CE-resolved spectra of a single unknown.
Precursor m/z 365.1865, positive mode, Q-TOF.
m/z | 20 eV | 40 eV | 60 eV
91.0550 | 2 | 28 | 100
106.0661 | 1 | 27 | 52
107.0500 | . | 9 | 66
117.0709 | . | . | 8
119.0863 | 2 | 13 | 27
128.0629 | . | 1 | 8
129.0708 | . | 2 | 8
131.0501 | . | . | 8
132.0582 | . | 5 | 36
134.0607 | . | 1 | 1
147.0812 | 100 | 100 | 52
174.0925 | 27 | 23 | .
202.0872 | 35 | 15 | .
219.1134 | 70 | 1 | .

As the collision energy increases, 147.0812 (C10H11O+) gives way to 91.0550 (C7H7+) as the dominant ion.
1. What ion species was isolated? [M+H]+
2. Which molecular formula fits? C22H24N2O3
3. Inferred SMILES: O=C(Cc1ccc(NC(=O)C2CC2)cc1)NC1CCCOc2ccccc21
